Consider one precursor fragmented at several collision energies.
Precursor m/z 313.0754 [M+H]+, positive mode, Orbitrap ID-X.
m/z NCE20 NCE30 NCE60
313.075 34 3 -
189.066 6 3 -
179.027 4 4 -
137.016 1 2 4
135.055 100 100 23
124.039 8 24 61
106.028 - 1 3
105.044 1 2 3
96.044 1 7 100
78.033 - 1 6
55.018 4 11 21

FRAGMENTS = 135.055 C7H7N2O+; 55.018 C3H3O+
FORMULA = C15H12N4O2S
SMILES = O=C(c1cccnc1)N1CC(c2nc(-c3ccsc3)no2)C1
